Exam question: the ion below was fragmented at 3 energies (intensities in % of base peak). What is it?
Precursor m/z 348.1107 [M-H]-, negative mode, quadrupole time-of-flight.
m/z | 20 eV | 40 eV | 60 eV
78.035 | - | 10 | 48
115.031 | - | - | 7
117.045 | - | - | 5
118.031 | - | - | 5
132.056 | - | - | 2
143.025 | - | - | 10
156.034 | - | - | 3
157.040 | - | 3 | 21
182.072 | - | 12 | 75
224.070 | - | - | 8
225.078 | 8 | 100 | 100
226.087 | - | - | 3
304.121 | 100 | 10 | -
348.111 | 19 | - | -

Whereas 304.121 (C17H14N5O-) is the most intense fragment under gentle conditions, 225.078 (C12H9N4O-) prevails under harsh ones.
formula: C18H15N5O3
smiles: c1cnc(C(=O)O)cc1C(=O)Nc1cccc(-c2nc(C3CC3)n[nH]2)c1
name: 4-{[3-(3-cyclopropyl-1H-1,2,4-triazol-5-yl)phenyl]carbamoyl}pyridine-2-carboxylic acid
